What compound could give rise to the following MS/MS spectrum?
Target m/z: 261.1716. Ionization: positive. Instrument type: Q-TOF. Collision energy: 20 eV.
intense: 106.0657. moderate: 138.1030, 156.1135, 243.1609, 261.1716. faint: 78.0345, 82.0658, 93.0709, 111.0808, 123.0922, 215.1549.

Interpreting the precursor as [M+H]+ gives M = 261.1716 - 1.0073, i.e. 260.1643 Da.
How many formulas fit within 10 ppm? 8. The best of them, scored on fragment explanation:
C11H21FN4O2 -2.0 ppm, 28%
C14H20N4O +2.4 ppm, 97%
C12H25N2O2P -4.0 ppm, 69%
C13H24O5 +7.5 ppm, 1%
C7H17FN10 +8.3 ppm, 86%
In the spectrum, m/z 243.1609 is attributed to C14H19N4+ from C14H20N4O, which C7H17FN10 cannot reproduce.
Consensus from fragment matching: C14H20N4O (+2.4 ppm error, RDBE 7).
Which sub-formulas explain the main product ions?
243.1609 C14H19N4+, loss of water (H2O)
156.1135 C7H14N3O+, loss of C7H7N
138.1030 C7H12N3+, loss of C7H9NO
123.0922 C7H11N2+, loss of C7H10N2O
106.0657 C7H8N+, loss of C7H13N3O
Candidate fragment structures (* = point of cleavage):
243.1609 *C(Cc1cn(C(C)c2ccccn2)nn1)C(C)C
156.1135 *n1cc(CC(O)C(C)C)nn1
138.1030 *C(Cc1cn(*)nn1)C(C)C
106.0657 *C(C)c1ccccn1
Taken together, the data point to c1c(CC(O)C(C)C)nnn1C(C)c1ccccn1 (C14H20N4O).
